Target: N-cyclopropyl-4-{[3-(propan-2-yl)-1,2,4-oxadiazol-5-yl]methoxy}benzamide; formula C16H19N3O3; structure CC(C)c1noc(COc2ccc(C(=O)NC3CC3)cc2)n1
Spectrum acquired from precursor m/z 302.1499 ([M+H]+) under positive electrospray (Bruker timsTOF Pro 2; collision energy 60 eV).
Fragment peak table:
65.039 15
69.009 4
75.023 5
77.039 10
78.047 2
83.024 9
90.035 6
92.026 7
92.050 4
93.034 90
95.073 2
102.033 3
117.045 4
121.029 100
Ion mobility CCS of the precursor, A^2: 180.9
